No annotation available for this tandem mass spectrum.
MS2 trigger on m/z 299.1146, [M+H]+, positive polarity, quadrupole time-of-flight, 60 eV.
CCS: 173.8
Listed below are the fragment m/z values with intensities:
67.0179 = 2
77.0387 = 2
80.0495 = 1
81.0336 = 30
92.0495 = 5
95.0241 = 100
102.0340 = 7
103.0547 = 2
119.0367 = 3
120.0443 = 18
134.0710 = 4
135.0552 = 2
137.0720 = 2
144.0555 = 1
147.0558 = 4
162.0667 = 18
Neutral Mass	298.1066
Diagnostic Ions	77.0387 = phenyl
Formula	C15H14N4O3
Smiles	O=C(COc1ccccc1-c1nnc[nH]1)NCc1ccco1
Name	N-[(furan-2-yl)methyl]-2-[2-(4H-1,2,4-triazol-3-yl)phenoxy]acetamide
